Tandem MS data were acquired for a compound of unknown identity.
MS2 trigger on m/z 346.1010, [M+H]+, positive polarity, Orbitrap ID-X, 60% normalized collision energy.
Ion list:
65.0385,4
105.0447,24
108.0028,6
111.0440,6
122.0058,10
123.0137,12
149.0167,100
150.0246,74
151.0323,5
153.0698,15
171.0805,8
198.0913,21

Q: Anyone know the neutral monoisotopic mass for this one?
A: 345.0936
Q: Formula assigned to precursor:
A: C20H16N3OS+
Q: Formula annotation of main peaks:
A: 198.0913 C13H12NO+, 171.0805 C12H11O+, 153.0698 C12H9+, 151.0323 C7H7N2S+, 150.0246 C7H6N2S+, 149.0167 C7H5N2S+, 105.0447 C6H5N2+, 65.0385 C5H5+
Q: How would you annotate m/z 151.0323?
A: C7H7N2S+
Q: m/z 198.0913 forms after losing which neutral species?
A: C7H4N2S
Q: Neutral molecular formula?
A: C20H15N3OS
Q: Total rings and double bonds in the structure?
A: 15
Q: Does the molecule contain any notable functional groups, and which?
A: aniline nitrogen, benzene ring, thiazole
Q: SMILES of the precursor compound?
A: C(=NNc1nc2ccccc2s1)c1cccc(Oc2ccccc2)c1
